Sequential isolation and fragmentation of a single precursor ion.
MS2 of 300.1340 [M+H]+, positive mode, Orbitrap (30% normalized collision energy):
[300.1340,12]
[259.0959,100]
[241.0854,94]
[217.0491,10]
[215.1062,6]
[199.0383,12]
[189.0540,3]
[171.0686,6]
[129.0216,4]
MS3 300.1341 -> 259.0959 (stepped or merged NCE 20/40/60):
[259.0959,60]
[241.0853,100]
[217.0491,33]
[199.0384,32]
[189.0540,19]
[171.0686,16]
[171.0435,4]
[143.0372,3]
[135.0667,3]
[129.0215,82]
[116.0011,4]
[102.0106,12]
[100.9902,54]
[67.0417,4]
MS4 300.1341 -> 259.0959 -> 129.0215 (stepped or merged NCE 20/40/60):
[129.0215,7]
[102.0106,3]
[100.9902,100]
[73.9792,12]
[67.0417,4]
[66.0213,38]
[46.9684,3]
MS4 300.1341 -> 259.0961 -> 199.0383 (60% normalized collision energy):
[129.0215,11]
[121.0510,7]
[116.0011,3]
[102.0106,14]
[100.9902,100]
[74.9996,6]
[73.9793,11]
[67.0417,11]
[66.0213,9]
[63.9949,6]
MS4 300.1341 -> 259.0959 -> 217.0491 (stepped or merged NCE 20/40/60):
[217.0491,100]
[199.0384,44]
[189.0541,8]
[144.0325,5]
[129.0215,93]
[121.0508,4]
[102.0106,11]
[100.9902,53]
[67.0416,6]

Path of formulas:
C11H19ClN7O+ -(C3H5)-> C8H14ClN7O+ -(CH6N3)-> C7H8ClN4O+
1. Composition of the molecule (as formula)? C11H18ClN7O
2. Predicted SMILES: CCN(c1nc(N)c(C(=O)N=C(N)N)nc1Cl)C(C)C
3. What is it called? EIPA
